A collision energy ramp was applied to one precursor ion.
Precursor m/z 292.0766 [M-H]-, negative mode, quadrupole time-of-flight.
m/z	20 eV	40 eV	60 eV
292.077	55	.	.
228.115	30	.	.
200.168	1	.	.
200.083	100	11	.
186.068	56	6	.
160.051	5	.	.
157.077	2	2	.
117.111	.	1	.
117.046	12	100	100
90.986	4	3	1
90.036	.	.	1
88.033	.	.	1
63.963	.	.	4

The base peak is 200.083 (C11H10N3O-) when the collision energy is low and 117.046 (C7H5N2-) when it is high.
- Molecular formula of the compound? C13H15N3O3S
- Structure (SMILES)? CC1CN(C(=O)c2n[nH]c3ccccc23)CCS1(=O)=O
